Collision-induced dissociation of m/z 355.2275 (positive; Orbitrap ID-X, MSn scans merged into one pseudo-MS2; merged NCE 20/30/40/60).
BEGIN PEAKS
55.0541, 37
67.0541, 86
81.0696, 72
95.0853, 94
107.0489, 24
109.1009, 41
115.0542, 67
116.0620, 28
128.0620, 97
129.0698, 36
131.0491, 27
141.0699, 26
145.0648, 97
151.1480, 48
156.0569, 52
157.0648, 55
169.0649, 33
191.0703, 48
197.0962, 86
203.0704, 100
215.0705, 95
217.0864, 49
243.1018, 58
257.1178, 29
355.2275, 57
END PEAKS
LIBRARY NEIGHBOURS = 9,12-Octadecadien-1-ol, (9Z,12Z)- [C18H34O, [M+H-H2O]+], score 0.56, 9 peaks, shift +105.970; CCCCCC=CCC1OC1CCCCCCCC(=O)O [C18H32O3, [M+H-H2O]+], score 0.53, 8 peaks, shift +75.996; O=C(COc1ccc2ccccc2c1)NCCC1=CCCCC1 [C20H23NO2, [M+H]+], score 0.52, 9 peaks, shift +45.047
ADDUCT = [M+H-2H2O]+
CANDIDATE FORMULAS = C16H34N6O3S (+0.1 ppm), C19H30F4N4 (+1.8 ppm), C23H34O5 (+1.9 ppm); 19 CHNOPSFCl formulas within 5 ppm
FORMULA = C23H34O5
RDBE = 7
SMILES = CCCCCC(O)CCC1C(O)CC2Cc3c(cccc3OCC(=O)O)CC21
NAME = Treprostinil
